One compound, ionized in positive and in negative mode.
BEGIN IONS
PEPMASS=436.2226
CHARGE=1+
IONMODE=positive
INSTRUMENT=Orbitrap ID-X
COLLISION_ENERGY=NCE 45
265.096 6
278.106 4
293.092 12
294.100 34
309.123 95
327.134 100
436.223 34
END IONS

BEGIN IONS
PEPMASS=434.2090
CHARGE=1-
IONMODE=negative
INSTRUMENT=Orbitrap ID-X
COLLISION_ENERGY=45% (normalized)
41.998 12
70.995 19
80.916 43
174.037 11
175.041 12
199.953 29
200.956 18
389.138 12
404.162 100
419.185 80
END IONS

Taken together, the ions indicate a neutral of 435.2153 from 436.2226 as [M+H]+; 435.2163 from 434.2090 as [M-H]-.
Question: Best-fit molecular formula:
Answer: C25H29N3O4
Question: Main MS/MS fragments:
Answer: from the [M+H]+ precursor, 309.123 C18H17N2O3+; 294.100 C17H14N2O3+; 293.092 C17H13N2O3+; 265.096 C16H13N2O2+
Question: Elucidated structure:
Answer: N(c1ccc(OC)cc1)c1cc(C(=O)N2CCCC(C)C2)nc2cc(OC)c(OC)cc12
Question: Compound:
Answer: 6,7-DIMETHOXY-N-(4-METHOXYPHENYL)-2-(3-METHYLPIPERIDINE-1-CARBONYL)QUINOLIN-4-AMINE
